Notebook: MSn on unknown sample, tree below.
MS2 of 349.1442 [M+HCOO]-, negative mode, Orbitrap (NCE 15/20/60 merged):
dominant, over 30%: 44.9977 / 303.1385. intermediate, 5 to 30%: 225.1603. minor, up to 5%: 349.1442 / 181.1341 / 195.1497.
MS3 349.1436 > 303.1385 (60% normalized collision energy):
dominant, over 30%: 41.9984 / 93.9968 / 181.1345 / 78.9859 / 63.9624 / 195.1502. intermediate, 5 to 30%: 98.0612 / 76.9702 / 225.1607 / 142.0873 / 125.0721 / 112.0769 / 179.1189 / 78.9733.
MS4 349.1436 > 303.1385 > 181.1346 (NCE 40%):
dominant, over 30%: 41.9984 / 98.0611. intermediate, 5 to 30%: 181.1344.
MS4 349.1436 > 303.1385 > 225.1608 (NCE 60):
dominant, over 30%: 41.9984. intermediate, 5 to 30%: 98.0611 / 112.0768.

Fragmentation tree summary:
C14H25N2O6S- -(CH2O2)-> C13H23N2O4S- -(C3H6O3S)-> C10H17N2O-
C14H25N2O6S- -(CH2O2)-> C13H23N2O4S- -(CH2O2S)-> C12H21N2O2-
1. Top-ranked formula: C13H24N2O4S
2. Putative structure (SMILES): CC1CC(C(=O)NC2CCCN(S(C)(=O)=O)C2)CCO1
